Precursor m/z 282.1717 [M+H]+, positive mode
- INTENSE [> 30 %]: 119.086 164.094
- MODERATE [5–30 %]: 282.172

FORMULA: C16H19N5
SMILES: Cc1nc(NC(C)c2ccccc2C)c2cnn(C)c2n1
NAME: 1,6-dimethyl-N-[1-(2-methylphenyl)ethyl]-1H-pyrazolo[3,4-d]pyrimidin-4-amine
INSTRUMENT: Bruker timsTOF Pro 2
COLLISION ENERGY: 20 eV
CCS: 166.4
